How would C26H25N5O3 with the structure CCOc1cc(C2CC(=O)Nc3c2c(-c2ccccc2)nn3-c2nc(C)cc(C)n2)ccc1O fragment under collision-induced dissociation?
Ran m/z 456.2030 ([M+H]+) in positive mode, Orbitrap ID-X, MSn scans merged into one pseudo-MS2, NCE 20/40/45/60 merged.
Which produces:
{66.034, 8}, {67.029, 17}, {107.060, 7}, {124.087, 9},
{125.071, 32}, {143.060, 10}, {150.066, 77}, {225.113, 10},
{263.081, 8}, {275.129, 9}, {276.124, 55}, {292.119, 100},
{318.135, 28}, {414.193, 15}, {427.164, 12}, {456.203, 67}
